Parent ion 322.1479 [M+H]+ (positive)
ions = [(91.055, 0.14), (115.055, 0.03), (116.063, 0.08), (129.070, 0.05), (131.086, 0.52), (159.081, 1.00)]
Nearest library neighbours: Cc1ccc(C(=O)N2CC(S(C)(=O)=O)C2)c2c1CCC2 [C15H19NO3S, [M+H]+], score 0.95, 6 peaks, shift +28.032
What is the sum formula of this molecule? C17H23NO3S
Structurally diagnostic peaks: 91.055 = benzyl/tropylium
Identify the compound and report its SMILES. Cc1ccc(C(=O)N(CCS(C)(=O)=O)C2CC2)c2c1CCC2
Instrument: Bruker timsTOF Pro 2
Collision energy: 40 eV
Collision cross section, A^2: 171.8
